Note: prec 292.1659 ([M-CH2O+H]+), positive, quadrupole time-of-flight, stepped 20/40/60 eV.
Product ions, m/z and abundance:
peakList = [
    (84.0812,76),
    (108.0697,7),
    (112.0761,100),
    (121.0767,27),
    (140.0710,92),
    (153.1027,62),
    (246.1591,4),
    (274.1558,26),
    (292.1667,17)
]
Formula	C16H23N3O4
Fragments	140.0710 C7H10NO2+, 112.0761 C6H10NO+, 84.0812 C5H10N+
Rdbe	7
Smiles	COCCc1ccnc(NC(=O)CN2CCCCC(O)C2=O)c1
